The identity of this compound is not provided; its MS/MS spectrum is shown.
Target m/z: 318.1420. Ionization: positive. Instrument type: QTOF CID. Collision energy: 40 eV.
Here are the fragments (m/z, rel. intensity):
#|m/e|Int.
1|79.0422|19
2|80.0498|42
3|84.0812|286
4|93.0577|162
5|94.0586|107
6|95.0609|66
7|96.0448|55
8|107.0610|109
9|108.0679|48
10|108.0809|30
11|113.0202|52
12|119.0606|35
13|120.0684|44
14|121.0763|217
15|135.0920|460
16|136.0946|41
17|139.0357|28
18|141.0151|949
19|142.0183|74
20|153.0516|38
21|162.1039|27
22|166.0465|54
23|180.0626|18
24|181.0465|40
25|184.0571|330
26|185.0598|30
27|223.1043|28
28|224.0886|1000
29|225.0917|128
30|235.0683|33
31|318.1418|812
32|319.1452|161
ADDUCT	[M+H]+
FORMULA	C17H17F2N3O
SMILES	CC1CN(c2ccncc2)CCN1C(=O)c1cc(F)cc(F)c1
